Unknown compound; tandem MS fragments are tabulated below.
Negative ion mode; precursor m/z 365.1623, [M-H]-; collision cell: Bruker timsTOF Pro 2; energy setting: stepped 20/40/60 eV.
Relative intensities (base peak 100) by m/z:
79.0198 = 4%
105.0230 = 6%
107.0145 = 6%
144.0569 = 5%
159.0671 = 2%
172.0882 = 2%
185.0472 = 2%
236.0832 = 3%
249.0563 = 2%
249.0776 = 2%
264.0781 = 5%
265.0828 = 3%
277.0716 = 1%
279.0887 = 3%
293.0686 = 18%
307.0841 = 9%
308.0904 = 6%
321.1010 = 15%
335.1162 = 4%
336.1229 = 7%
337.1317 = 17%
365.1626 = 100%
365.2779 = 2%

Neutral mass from [M-H]-: 365.1623 + 1.0073 = 366.1696 Da.
10 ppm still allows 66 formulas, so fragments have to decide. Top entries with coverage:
C20H22N4O3 +1.1 ppm, 97%
C15H23ClN8O +3.4 ppm, 94%
C14H23N8O2P +3.9 ppm, 91%
The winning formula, C20H22N4O3, shows a +1.1 ppm deviation and RDBE 12.
Fragment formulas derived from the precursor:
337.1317 C18H17N4O3-, loss of ethylene (C2H4)
336.1229 C18H16N4O3-, loss of C2H5
335.1162 C18H15N4O3-, loss of C2H6
321.1010 C17H13N4O3-, loss of C3H8
308.0904 C16H12N4O3-, loss of C4H9
307.0841 C16H11N4O3-, loss of C4H10
293.0686 C15H9N4O3-, loss of C5H12
264.0781 C15H10N3O2-, loss of C5H11NO
144.0569 C8H6N3-, loss of C12H15NO3
Assign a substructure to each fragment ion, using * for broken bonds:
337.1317 *Oc1ccc(C(=O)Nc2ccc3nnc(C4CCC4)n3c2)cc1OC
336.1229 *Oc1ccc(C(=O)Nc2ccc3nnc(C4CCC4)n3c2)cc1OC
335.1162 *Oc1ccc(C(=O)Nc2ccc3nnc(C4CCC4)n3c2)cc1OC
321.1010 *Oc1ccc(C(=O)Nc2ccc3nnc(C4CCC4)n3c2)cc1O*
Compound: CCOc1ccc(C(=O)Nc2ccc3nnc(C4CCC4)n3c2)cc1OC; Formula: C20H22N4O3
